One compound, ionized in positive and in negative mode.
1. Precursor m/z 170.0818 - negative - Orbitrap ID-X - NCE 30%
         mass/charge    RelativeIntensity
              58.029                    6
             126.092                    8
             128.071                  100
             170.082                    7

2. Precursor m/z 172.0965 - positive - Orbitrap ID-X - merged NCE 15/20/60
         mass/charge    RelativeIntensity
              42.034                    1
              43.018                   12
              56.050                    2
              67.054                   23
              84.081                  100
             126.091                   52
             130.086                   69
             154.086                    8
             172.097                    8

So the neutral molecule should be 171.0891 from 170.0818 as [M-H]-, 171.0892 from 172.0965 as [M+H]+.
FORMULA: C8H13NO3
FRAGMENTS: from the [M+H]+ precursor, 130.086 C6H12NO2+; 126.091 C7H12NO+; 84.081 C5H10N+; 67.054 C5H7+; 43.018 C2H3O+
SMILES: CC(=O)NC1(C(=O)O)CCCC1
NAME: 1-acetamidocyclopentane-1-carboxylic acid
